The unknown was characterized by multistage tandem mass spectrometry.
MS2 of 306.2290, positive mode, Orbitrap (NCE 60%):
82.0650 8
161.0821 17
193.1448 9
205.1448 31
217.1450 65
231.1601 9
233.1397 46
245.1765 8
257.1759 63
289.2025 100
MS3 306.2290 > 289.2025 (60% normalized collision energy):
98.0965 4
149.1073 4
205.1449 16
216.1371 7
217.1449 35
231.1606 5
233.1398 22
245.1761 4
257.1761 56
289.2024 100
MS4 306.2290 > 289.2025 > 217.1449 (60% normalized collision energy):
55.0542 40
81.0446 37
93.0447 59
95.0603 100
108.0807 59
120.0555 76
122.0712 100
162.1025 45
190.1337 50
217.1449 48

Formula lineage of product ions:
C16H28N5O+ -(H3N)-> C16H25N4O+ -(C4H8O)-> C12H17N4+
1. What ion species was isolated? [M+H]+
2. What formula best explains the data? C16H27N5O
3. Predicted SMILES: COC1CC(CN)N(c2cc(N3CCC(C)CC3)ncn2)C1
